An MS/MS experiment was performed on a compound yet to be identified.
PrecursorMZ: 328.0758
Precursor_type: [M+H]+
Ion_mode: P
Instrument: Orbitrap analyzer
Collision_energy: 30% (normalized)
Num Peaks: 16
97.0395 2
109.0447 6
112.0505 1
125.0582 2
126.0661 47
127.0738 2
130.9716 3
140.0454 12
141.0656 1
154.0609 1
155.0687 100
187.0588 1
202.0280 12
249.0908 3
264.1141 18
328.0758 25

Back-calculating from [M+H]+, 328.0758 - 1.0073 yields a neutral mass of 327.0685 Da.
We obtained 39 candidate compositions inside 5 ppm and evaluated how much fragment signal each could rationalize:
C9H19ClN5O2PS -0.1 ppm, 91%
C13H14FN3O4S -1.2 ppm, 99%
C8H15ClFN7O2S +1.4 ppm, 90%
C12H12F2N5O2P -3.5 ppm, 90%
m/z 109.0447 is explained by C13H14FN3O4S as C7H6F+; no subformula of C9H19ClN5O2PS matches it.
Top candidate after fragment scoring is C13H14FN3O4S at -1.2 ppm with RDBE 8.
How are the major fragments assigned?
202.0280 C6H8N3O3S+, loss of C7H7FO
155.0687 C6H9N3O2+, loss of C7H6FO2S
140.0454 C5H6N3O2+, loss of C8H9FO2S
126.0661 C5H8N3O+, loss of C8H7FO3S
109.0447 C7H6F+, loss of C6H9N3O4S; fluorobenzyl
Fragment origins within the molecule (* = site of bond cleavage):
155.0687 *Nc1cnc(OC)nc1OC
109.0447 *Cc1ccccc1F
The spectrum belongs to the C13H14FN3O4S compound COc1ncc(NS(=O)(=O)Cc2ccccc2F)c(OC)n1.
